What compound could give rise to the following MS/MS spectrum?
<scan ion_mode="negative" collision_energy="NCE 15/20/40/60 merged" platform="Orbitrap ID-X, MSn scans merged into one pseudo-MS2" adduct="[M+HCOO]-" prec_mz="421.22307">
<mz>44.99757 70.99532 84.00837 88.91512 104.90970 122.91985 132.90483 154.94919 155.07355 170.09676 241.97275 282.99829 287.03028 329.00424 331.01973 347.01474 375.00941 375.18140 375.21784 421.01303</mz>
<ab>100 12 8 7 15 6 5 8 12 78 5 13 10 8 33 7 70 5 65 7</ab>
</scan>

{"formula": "C23H28N4O", "smiles": "CCc1cccc2c(C3CCN(c4ncccc4C(=O)N(C)C)CC3)c[nH]c12"}
